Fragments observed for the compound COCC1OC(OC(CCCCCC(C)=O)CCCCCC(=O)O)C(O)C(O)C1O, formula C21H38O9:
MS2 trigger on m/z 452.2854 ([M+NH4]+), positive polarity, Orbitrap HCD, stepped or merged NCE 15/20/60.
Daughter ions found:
81.070	9
85.028	9
95.085	7
109.028	7
147.117	20
223.170	95
241.180	100
259.191	66
